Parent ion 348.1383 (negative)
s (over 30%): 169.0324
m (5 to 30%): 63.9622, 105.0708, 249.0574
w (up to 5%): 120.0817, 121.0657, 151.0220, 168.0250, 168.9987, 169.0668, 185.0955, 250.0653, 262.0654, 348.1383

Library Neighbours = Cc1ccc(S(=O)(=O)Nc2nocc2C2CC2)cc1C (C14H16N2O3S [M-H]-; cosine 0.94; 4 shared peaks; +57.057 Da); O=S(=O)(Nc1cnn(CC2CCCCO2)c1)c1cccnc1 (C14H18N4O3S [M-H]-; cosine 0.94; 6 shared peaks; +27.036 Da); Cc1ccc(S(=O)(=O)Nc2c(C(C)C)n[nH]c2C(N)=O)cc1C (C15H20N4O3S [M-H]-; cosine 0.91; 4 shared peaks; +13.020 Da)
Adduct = [M-H]-
Candidate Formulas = C20H19F4N (+0.6 ppm), C17H23N3O3S (-1.2 ppm), C14H21F2N3O5 (+1.9 ppm); 31 CHNOPSFCl formulas within 5 ppm
Formula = C17H23N3O3S
Precursor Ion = C17H22N3O3S-
Rdbe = 8
Smiles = Cc1ccc(C)c(S(=O)(=O)Nc2cnn(CC3CCOCC3)c2)c1
Instrument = Orbitrap ID-X
Collision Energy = 60% (normalized)
